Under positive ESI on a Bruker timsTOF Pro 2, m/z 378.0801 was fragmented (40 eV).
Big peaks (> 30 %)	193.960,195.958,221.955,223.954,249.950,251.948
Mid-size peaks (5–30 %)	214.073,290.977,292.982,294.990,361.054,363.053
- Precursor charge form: [M+H]+
- Give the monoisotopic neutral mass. 377.0739
- Which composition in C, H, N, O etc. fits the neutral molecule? C17H20BrN3O2
- Molecule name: 4-[3-(1-aminoethyl)piperidine-1-carbonyl]-8-bromo-1,2-dihydroquinolin-2-one
- In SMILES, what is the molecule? CC(N)C1CCCN(C(=O)c2cc(=O)[nH]c3c(Br)cccc23)C1
